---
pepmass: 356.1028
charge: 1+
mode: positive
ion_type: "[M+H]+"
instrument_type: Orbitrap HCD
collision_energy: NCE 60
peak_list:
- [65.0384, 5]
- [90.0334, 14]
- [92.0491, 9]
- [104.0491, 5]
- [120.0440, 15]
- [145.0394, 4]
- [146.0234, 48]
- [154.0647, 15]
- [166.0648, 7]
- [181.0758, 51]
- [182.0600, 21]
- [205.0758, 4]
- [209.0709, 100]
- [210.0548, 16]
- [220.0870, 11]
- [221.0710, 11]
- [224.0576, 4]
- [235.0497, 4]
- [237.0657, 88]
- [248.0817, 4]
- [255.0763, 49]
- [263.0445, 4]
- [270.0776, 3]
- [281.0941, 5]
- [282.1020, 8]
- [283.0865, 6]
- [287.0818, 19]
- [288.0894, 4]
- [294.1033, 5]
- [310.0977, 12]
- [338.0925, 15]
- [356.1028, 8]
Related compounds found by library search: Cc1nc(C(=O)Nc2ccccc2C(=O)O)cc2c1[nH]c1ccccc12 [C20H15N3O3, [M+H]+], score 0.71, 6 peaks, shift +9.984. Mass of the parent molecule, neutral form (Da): 355.0957. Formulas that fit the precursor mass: C21H13N3O3 (-0.5 ppm), C18H17ClF3NO (+1.3 ppm), C11H22N3O6PS (-3.3 ppm); 48 CHNOPSFCl formulas within 5 ppm. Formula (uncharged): C21H13N3O3. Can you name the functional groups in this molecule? lactam, phenol, benzene ring, pyrimidine. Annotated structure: c1ccc2c(=O)n3c(nc2c1)-c1ccccc1NC(=O)c1cccc(O)c1-3. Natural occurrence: Malbranchea circinata.
